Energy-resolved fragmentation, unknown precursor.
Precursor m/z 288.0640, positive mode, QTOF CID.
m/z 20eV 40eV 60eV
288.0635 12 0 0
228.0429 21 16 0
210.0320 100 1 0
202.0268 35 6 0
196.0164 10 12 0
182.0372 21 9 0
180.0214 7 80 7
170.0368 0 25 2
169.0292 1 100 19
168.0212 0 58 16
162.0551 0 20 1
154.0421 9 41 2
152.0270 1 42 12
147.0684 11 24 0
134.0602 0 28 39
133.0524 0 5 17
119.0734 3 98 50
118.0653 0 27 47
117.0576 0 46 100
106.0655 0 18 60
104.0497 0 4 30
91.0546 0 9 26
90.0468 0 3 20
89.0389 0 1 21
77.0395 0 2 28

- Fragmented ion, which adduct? [M+H]+
- MS2 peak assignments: 228.0429 C10H11ClNO3+; 210.0320 C10H9ClNO2+; 202.0268 C8H9ClNO3+; 196.0164 C9H7ClNO2+; 182.0372 C9H9ClNO+; 180.0214 C9H7ClNO+; 170.0368 C8H9ClNO+; 168.0212 C8H7ClNO+
- Elemental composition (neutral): C12H14ClNO5
- Best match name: 2-[2-chloro-4-(2-methoxypropanamido)phenoxy]acetic acid
- Give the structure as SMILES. COC(C)C(=O)Nc1ccc(OCC(=O)O)c(Cl)c1
